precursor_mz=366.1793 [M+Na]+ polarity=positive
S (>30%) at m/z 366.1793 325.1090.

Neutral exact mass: 343.1896. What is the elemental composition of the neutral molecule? C19H25N3O3. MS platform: Orbitrap ID-X. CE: merged NCE 20/45/60.
